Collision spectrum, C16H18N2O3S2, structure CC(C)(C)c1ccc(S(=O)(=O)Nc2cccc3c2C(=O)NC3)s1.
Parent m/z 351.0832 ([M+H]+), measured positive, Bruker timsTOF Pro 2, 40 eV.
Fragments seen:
**Low abundance** 77.039 [C6H5+]; 79.055; 91.055 [C7H7+]; 92.051 [C6H6N+]; 93.070; 95.086; 97.011; 104.050 [C7H6N+]; 111.027; 120.045 [C7H6NO+]; 120.068 [C7H8N2+]; 139.059 [C8H11S+]
**Less abundant** 105.070; 106.078; 119.061 [C7H7N2+]; 129.045 [C8H5N2+]; 203.020 [C8H11O2S2+]; 211.018
**Abundant** 127.058 [C7H11S+]; 147.056 [C8H7N2O+]
CCS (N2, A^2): 178.1
